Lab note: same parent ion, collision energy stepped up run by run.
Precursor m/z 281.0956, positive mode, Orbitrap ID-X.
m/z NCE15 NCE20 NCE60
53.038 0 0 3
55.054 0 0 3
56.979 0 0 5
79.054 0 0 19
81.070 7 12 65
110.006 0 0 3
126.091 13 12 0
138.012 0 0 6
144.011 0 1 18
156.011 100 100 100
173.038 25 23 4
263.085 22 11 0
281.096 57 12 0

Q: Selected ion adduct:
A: [M+H]+
Q: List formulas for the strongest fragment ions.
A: 263.085 C13H15N2O2S+; 173.038 C6H9N2O2S+; 156.011 C6H6NO2S+; 144.011 C5H6NO2S+; 126.091 C7H12NO+; 81.070 C6H9+; 79.054 C6H7+
Q: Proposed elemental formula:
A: C13H16N2O3S
Q: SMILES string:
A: O=C(O)c1csc(CCNC(=O)C2CC=CCC2)n1
